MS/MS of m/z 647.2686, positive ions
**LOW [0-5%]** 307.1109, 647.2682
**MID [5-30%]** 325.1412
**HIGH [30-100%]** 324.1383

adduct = [2M+H]+
formula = C15H21N3O3S
name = 1-{6-[(3-aminopiperidin-1-yl)sulfonyl]-2,3-dihydro-1H-indol-1-yl}ethan-1-one
smiles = CC(=O)N1CCc2ccc(S(=O)(=O)N3CCCC(N)C3)cc21
instrument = Bruker timsTOF Pro 2
collision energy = 20 eV
ccs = 242.3
